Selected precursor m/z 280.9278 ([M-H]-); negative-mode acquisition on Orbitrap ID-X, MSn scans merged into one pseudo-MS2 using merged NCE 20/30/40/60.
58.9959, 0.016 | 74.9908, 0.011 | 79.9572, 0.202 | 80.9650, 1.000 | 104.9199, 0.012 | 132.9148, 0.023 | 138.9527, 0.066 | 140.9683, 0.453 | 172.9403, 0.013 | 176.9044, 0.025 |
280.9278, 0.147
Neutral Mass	281.9360
Formula	C4H10O6S4
Rdbe	0
Class	Organic acids and derivatives > Organic sulfonic acids and derivatives > Organosulfonic acids and derivatives
Smiles	O=S(=O)(O)CCSSCCS(=O)(=O)O
